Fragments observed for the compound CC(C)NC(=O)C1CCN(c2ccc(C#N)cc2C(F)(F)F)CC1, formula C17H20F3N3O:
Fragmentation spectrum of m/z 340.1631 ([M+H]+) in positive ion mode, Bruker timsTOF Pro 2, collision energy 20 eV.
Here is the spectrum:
(253.0951, 98) = C13H12F3N2+
(281.0903, 988) = C14H12F3N2O+
(300.0900, 50)
(320.1567, 26) = C17H20F2N3O+
(340.1637, 999) = C17H21F3N3O+
CCS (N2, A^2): 177.0
